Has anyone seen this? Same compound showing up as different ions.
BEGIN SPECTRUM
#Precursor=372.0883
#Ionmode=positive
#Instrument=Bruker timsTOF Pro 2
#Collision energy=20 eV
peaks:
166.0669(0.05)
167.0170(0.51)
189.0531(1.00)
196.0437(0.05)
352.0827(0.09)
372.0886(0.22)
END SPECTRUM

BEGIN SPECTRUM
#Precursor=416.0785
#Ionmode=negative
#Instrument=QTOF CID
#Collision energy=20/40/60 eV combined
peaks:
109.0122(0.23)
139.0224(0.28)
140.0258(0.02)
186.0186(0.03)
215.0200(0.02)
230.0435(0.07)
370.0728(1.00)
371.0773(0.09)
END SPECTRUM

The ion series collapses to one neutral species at 371.0810 from 372.0883 as [M+H]+; 371.0803 from 416.0785 as [M+HCOO]-.
formula: C17H16F3NO3S
fragments: from the [M+H]+ precursor, 352.0827 C17H16F2NO3S+; 189.0531 C9H8F3O+
smiles: COc1ccc(CNC(=O)c2cc3c(s2)CCOC3)c(C(F)(F)F)c1
